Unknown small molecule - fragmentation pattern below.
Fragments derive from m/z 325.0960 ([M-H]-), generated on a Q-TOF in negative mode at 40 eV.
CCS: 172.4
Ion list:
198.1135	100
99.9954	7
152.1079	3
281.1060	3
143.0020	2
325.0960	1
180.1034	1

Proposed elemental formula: C15H19ClN2O4. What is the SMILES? O=C(O)C1CCC(C2CCN(C(=O)c3cc(Cl)c[nH]3)CC2)O1.
